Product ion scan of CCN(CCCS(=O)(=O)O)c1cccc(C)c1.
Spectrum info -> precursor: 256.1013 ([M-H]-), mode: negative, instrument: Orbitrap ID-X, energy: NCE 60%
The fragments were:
'79.9570': 100 = O3S-,
'80.9648': 5 = HO3S-,
'93.9727': 8 = CH2O3S-
